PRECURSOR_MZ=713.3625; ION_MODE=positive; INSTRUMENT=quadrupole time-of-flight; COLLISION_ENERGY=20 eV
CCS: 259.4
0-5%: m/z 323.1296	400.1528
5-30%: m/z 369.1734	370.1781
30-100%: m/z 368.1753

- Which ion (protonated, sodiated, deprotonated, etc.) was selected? [2M+Na]+
- What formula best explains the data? C19H24FN3O2
